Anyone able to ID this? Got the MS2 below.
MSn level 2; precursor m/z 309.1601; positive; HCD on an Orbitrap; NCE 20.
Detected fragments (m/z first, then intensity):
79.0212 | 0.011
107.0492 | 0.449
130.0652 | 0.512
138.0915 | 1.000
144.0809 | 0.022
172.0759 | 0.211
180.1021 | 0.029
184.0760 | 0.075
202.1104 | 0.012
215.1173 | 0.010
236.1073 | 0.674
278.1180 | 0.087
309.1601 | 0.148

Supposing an [M+H]+ ion, M works out to 309.1601 - 1.0073 = 308.1528 Da.
Q: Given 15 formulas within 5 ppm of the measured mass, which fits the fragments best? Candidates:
C11H22ClFN6O +0.2 ppm, 60%
C10H22FN6O2P +0.8 ppm, 82%
C19H20N2O2 +1.1 ppm, 99%
C9H18F2N8O2 +2.4 ppm, 83%
C16H21FN2O3 -2.6 ppm, 72%
C19H20N2O2 is favoured by the fragmentation data (+1.1 ppm; RDBE 11).
Can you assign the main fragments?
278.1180 C18H16NO2+, loss of methylamine (CH5N)
184.0760 C12H10NO+, loss of C7H11NO
172.0759 C11H10NO+, loss of C8H11NO
138.0915 C8H12NO+, loss of C11H9NO
130.0652 C9H8N+, loss of C10H13NO2; indolylmethyl (quinolinium)
107.0492 C7H7O+, loss of C12H14N2O
Pieces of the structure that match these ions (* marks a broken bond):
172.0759 *C(=O)CCc1c[nH]c2ccccc12
138.0915 *N(C)Cc1cccc(O)c1
130.0652 *Cc1c[nH]c2ccccc12
107.0492 *Cc1cccc(O)c1
The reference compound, c12ccccc1c(CCC(=O)N(C)Cc1cccc(O)c1)c[nH]2, has the formula C19H20N2O2.
